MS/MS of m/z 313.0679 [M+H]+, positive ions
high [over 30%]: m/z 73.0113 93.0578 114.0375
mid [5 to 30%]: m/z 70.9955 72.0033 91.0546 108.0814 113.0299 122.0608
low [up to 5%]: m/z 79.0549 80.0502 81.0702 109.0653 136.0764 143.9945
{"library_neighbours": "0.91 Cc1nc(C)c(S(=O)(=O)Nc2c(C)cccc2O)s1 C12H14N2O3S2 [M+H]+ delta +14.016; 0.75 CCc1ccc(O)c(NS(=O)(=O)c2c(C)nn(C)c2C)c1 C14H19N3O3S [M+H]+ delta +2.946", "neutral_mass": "312.0602", "candidate_formulas": "C13H16N2O3S2 (+1.2 ppm), C9H13F5O6 (-8.3 ppm), C9H14ClFN4O5 (-9.8 ppm), C24H8O (+10.0 ppm); 76 CHNOPSFCl formulas within 10 ppm", "formula": "C13H16N2O3S2", "precursor_ion": "C13H17N2O3S2+", "diagnostic_ions": "91.0546 = benzyl/tropylium", "smiles": "CCc1ccc(O)c(NS(=O)(=O)c2sc(C)nc2C)c1", "name": "N-(5-ethyl-2-hydroxyphenyl)-2,4-dimethyl-1,3-thiazole-5-sulfonamide", "instrument": "Bruker timsTOF Pro 2", "collision_energy": "60 eV", "ccs": "168.7"}
